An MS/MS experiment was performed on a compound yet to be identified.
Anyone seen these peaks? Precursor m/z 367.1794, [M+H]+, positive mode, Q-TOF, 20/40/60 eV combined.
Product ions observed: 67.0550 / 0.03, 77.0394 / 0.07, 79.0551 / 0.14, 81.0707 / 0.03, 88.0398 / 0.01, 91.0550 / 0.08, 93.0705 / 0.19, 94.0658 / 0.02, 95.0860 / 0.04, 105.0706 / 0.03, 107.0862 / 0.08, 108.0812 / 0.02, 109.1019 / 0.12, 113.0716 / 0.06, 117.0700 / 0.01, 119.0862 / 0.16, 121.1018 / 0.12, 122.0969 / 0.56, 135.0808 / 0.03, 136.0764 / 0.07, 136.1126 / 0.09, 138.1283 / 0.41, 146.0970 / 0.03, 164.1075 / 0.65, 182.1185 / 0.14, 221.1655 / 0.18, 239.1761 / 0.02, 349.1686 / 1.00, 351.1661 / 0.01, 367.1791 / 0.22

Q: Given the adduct [M+H]+, what is the neutral mass? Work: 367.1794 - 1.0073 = 366.1721 Da.
65 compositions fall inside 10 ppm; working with C19H27ClN2O3 (+3.0 ppm; RDBE 7).
MS2 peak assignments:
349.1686 C19H26ClN2O2+, loss of water (H2O)
221.1655 C13H21N2O+, loss of C6H7ClO2
182.1185 C10H16NO2+, loss of C9H12ClNO
164.1075 C10H14NO+, loss of C9H14ClNO2
138.1283 C9H16N+, loss of C10H12ClNO3
122.0969 C8H12N+, loss of C11H16ClNO3
119.0862 C9H11+, loss of C10H17ClN2O3
93.0705 C7H9+, loss of C12H19ClN2O3
79.0551 C6H7+, loss of C13H21ClN2O3
Rough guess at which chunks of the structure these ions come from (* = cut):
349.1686 *C12CCCCC1CN(C(=O)NCC(C)Oc1ccc(Cl)cc1)CC2
221.1655 *C(C)CNC(=O)N1CCC2(*)CCCCC2C1
182.1185 *C(=O)N1CCC2(O)CCCCC2C1
164.1075 *C(=O)N1CCC2(*)CCCCC2C1
The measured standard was N-[(2S)-2-(4-chlorophenoxy)propyl]-4a-hydroxy-decahydroisoquinoline-2-carboxamide (C19H27ClN2O3), SMILES CC(CNC(=O)N1CCC2(O)CCCCC2C1)Oc1ccc(Cl)cc1.
